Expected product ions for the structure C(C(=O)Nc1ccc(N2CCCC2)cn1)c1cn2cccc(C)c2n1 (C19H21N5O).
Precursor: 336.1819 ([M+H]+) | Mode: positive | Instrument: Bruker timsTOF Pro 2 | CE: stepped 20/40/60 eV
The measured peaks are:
intense (over 30%): 173.072 [C10H9N2O+],139.041,336.179 [C19H22N5O+],145.075 [C9H9N2+]. moderate (5 to 30%): 164.118 [C9H14N3+],224.093,119.058,92.050,96.082,83.049,133.067,97.078,164.123,162.103 [C9H12N3+].
